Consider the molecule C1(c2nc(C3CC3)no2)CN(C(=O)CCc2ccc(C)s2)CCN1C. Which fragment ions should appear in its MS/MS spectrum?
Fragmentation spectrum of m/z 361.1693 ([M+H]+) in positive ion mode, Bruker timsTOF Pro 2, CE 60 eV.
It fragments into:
70.0633:27[C4H8N+] 77.0398:21 78.0469:35 97.0751:14[C5H9N2+] 98.0860:55 99.0255:8[C5H7S+] 99.0945:95 111.0273:100[C6H7S+]
Ion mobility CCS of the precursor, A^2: 189.2
